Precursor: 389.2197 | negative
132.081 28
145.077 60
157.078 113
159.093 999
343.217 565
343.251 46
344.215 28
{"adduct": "[M+HCOO]-", "formula": "C19H28N4O2", "precursor_ion": "C20H29N4O4-", "fragments": "343.217 C19H27N4O2-, 159.093 C10H11N2-, 157.078 C10H9N2-, 145.077 C9H9N2-", "rdbe": "8", "smiles": "Cc1cc2ncn(CC(=O)NCC(C)(C)N3CCOCC3)c2cc1C", "instrument": "Bruker timsTOF Pro 2", "collision_energy": "40 eV", "ccs": "193.4"}
